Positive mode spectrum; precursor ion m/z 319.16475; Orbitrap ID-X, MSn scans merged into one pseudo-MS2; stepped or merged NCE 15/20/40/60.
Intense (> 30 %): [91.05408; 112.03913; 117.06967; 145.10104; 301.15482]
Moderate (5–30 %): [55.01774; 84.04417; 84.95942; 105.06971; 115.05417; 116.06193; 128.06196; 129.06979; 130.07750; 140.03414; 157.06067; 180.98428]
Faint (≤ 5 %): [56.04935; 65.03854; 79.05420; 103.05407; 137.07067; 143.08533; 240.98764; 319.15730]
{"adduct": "[M+H]+", "neutral_mass": "318.1580", "formula": "C17H22N2O4", "neutral_losses": "H2O (water) to 301.15482", "diagnostic_ions": "91.05408 = benzyl/tropylium", "smiles": "CC(O)(CCc1ccccc1)CNC(=O)CN1C(=O)CCC1=O"}
